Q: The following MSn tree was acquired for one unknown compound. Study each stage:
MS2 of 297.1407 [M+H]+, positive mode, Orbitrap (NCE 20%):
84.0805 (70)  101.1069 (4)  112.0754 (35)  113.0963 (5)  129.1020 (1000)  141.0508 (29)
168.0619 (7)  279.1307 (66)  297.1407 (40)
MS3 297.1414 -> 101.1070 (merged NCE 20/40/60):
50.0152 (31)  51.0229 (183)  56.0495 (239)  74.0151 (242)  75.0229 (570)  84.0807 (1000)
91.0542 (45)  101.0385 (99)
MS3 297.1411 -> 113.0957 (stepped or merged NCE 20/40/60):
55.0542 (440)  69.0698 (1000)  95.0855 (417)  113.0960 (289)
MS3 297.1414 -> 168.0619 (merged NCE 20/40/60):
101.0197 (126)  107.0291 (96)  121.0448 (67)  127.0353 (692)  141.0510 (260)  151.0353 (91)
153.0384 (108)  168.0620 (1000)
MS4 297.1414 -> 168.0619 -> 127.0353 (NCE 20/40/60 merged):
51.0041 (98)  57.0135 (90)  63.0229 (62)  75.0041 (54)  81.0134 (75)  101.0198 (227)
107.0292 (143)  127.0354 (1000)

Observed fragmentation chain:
C15H19F2N2O2+ -(C10H6F2O2)-> C5H13N2+
C15H19F2N2O2+ -(C6H11NO2)-> C9H8F2N+ -(C2H3N)-> C7H5F2+
1. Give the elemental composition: C15H18F2N2O2
2. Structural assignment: O=C(CCc1cccc(F)c1F)NC1CCCCNC1=O
